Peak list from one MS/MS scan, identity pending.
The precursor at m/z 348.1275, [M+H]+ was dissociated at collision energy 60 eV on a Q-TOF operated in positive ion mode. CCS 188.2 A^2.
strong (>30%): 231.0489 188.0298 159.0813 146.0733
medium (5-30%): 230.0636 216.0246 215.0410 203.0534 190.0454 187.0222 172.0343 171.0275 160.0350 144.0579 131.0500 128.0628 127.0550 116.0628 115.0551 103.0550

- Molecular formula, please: C18H21NO4S
- 2D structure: COc1ccc(-c2cc(C(=O)NC3(CO)CCOC3)sc2C)cc1
